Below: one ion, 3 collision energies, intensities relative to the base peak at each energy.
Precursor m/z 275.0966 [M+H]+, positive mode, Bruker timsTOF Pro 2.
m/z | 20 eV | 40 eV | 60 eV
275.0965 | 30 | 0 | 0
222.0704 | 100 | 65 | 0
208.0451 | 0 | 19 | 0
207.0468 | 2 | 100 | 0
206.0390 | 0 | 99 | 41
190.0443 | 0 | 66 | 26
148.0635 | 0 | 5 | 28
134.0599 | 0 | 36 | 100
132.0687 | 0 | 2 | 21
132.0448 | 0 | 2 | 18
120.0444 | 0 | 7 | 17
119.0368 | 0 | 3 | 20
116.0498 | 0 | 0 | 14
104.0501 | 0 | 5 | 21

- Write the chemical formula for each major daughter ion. 222.0704 C10H12N3OS+; 207.0468 C9H9N3OS+; 206.0390 C9H8N3OS+; 190.0443 C9H8N3S+
- Best-fit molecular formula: C13H14N4OS
- Structure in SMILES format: COc1ccccc1-c1nnc(SCCC#N)n1C
- Name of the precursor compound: 3-{[5-(2-methoxyphenyl)-4-methyl-4H-1,2,4-triazol-3-yl]sulfanyl}propanenitrile
